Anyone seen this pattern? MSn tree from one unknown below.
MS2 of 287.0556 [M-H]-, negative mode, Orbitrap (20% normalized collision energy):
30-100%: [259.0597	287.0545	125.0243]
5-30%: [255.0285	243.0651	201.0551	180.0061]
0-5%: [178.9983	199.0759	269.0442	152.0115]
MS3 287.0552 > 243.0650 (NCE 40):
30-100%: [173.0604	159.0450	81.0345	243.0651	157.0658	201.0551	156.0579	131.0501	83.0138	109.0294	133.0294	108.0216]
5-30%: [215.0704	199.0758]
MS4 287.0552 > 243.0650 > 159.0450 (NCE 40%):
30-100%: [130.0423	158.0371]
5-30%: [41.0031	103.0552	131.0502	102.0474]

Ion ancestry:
C15H11O6- -(CO2)-> C14H11O4-
Question: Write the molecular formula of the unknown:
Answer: C15H12O6
Question: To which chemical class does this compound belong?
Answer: Phenylpropanoids and polyketides > Aurone flavonoids > Auronols
Question: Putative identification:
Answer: Maesopsin
Question: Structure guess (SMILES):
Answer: O=C1c2c(O)cc(O)cc2OC1(O)Cc1ccc(O)cc1
Question: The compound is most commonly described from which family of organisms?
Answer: Rhamnaceae
